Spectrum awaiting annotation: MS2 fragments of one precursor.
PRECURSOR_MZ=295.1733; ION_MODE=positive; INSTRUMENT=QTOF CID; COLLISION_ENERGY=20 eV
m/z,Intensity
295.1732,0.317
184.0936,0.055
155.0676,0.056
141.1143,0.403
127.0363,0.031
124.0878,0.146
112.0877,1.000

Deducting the [M+H]+ adduct from the precursor gives 295.1733 - 1.0073 = 294.1660 Da.
16 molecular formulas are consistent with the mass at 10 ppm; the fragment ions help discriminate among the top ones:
C15H20F2N4 +1.4 ppm, 100%
C10H18N10O -1.6 ppm, 100%
C12H21F3N4O -2.5 ppm, 92%
C10H23FN6OS +7.5 ppm, 95%
NOTE: C15H20F2N4 and C10H18N10O tie on coverage -> reporting C15H20F2N4 (+1.4 ppm, RDBE 7)
Main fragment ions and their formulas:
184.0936 C10H12F2N+, loss of C5H9N3
155.0676 C9H9F2+, loss of C6H12N4
141.1143 C6H13N4+, loss of C9H8F2
127.0363 C7H5F2+, loss of C8H16N4
124.0878 C6H10N3+, loss of C9H11F2N
112.0877 C5H10N3+, loss of C10H11F2N
Pieces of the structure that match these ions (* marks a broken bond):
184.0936 *CNC(CC)c1cc(F)ccc1F
155.0676 *C(CC)c1cc(F)ccc1F
141.1143 *NCc1nnc(CC)n1C
127.0363 *C(*)c1cc(F)ccc1F
The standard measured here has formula C15H20F2N4 and structure CCc1nnc(CNC(CC)c2cc(F)ccc2F)n1C.
